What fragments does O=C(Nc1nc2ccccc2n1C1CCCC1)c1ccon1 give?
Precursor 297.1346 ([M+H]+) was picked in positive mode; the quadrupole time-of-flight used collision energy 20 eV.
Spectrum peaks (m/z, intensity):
- >30%: 229.0726 [C11H9N4O2+], 297.1354 [C16H17N4O2+]
- 5-30%: 160.0511 [C8H6N3O+], 228.1138 [C13H14N3O+]
CCS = 166.0
